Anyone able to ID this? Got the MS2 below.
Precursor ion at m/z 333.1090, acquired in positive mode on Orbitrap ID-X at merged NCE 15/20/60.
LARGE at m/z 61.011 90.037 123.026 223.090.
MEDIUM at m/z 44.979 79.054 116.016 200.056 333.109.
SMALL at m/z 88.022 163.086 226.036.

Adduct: [M+H]+
Neutral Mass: 332.1017
Formula: C17H20N2OS2
Smiles: Cc1ccccc1NC(=O)N1CCSC(c2cccs2)CC1
